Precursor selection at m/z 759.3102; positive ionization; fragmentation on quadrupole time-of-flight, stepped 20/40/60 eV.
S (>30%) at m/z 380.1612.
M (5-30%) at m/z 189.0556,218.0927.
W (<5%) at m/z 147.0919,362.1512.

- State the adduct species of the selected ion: [2M+H]+
- Which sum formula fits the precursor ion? C42H43N6O8+
- Empirical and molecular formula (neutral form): C21H21N3O4
- Structure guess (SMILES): COc1cccc2c(C)c(C(=O)NC3CCCN(c4cccnc4)C3=O)oc12
- State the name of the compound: 7-methoxy-3-methyl-N-[2-oxo-1-(pyridin-3-yl)piperidin-3-yl]-1-benzofuran-2-carboxamide
